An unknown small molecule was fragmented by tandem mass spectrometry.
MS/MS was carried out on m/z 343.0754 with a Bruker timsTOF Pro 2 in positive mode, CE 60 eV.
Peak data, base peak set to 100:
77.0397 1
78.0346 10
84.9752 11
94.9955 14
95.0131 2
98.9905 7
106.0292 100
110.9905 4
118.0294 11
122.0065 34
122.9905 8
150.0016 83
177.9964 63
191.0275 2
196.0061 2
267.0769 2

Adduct [M+H]+ -> M = 343.0754 - 1.0073 = 342.0681 Da
Of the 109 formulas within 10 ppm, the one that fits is C17H14N2O4S (+2.0 ppm, RDBE 12).
Peak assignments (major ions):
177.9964 C8H4NO2S+, loss of C9H11NO2
150.0016 C7H4NOS+, loss of C10H11NO3
122.0065 C6H4NS+, loss of C11H11NO4
118.0294 C7H4NO+, loss of C10H11NO3S
Likely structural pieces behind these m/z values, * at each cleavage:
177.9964 *C(=O)c1csc(-c2ccoc2)n1
150.0016 *c1csc(-c2ccoc2)n1
Formula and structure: C17H14N2O4S; COC(=O)c1ccccc1N(C)C(=O)c1csc(-c2ccoc2)n1
